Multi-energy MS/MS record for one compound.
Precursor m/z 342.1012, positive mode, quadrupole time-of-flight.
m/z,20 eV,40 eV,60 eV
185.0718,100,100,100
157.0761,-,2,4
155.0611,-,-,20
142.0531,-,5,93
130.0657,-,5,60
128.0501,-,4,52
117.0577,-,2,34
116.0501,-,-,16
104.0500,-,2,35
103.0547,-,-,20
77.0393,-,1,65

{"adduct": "[M+H]+", "fragments": "185.0718 C11H9N2O+, 155.0611 C10H7N2+, 142.0531 C9H6N2+, 128.0501 C9H6N+, 104.0500 C7H6N+, 77.0393 C6H5+", "formula": "C18H16ClN3O2", "smiles": "c1ccc(-n2cc(C)c(C(=O)Nc3cc(OC)ccc3Cl)n2)cc1"}
